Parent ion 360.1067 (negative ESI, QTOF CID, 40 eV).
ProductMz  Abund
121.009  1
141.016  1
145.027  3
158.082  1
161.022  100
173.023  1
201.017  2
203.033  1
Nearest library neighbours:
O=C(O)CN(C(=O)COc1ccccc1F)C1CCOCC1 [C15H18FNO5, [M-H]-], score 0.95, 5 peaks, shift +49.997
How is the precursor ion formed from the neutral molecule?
[M-H]-
What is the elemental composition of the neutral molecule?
C16H18F3NO5
Determine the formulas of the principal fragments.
161.022 C7H4F3O-
SMILES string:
O=C(O)CN(C(=O)COc1cccc(C(F)(F)F)c1)C1CCOCC1
